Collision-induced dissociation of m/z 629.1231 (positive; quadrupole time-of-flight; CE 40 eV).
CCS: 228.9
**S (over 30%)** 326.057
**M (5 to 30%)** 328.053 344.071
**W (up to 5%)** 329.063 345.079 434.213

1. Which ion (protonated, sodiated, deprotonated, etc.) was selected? [2M+Na]+
2. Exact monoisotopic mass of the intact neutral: 303.0662
3. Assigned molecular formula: C16H14ClNO3
4. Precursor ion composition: C32H28Cl2N2NaO6+
